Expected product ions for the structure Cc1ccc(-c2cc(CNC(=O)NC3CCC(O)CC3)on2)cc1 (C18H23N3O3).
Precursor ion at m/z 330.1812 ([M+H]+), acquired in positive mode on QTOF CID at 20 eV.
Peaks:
peak	Peak m/z	Abund	label
1	72.0449	36	C3H6NO+
2	98.0968	112	C6H12N+
3	132.0807	76	C9H10N+
4	172.0764	100	C11H10NO+
5	189.1029	1000	C11H13N2O+
6	215.0819	150	C12H11N2O2+
7	232.1091	21	C12H14N3O2+
8	312.1714	88	C18H22N3O2+
9	330.1817	120	C18H24N3O3+
